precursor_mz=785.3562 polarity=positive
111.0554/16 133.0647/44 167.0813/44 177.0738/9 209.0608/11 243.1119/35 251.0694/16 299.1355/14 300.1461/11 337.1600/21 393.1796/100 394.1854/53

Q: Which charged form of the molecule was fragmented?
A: [2M+H]+
Q: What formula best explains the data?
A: C23H24N2O4
Q: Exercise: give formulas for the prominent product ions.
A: 393.1796 C23H25N2O4+, 251.0694 C16H11O3+, 243.1119 C14H15N2O2+, 209.0608 C14H9O2+, 167.0813 C8H11N2O2+, 133.0647 C9H9O+, 111.0554 C5H7N2O+
Q: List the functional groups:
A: amide, benzene ring, pyrrolidine, furan
Q: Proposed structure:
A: CCC(=O)N1CCC(NC(=O)c2oc3ccccc3c2COc2ccccc2)C1
Q: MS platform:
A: Bruker timsTOF Pro 2
Q: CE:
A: 40 eV
Q: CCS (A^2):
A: 256.8
